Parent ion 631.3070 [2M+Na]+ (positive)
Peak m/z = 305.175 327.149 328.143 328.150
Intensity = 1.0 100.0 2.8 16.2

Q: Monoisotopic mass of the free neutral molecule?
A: 304.1587
Q: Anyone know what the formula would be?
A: C17H21FN2O2
Q: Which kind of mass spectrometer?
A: Bruker timsTOF Pro 2
Q: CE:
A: 20 eV
Q: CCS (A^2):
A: 248.7
